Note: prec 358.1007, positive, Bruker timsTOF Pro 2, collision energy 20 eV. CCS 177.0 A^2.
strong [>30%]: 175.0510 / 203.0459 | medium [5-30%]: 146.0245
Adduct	[M+H]+
Candidate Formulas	C18H13F2N3O3 (+2.6 ppm), C13H13F6N3O2 (+6.2 ppm), C11H19NO12 (+7.6 ppm), C11H18F3N5OS2 (+8.2 ppm), C16H21FNO3PS (-8.3 ppm); 103 CHNOPSFCl formulas within 10 ppm
Formula	C18H13F2N3O3
Fragments	203.0459 C10H7N2O3+
Smiles	O=C(Cn1c(=O)[nH]c2ccccc2c1=O)N1CCc2c(F)cc(F)cc21
